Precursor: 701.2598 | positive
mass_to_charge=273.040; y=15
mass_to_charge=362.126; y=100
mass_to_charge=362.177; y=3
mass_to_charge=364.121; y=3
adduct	[2M+Na]+
formula	C16H22ClN3O3
fragments	273.040 C12H11ClN2NaO2+
smiles	CCC(CO)NC(=O)NC1CCCN(c2ccccc2Cl)C1=O
instrument	Bruker timsTOF Pro 2
collision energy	40 eV
ccs	240.2
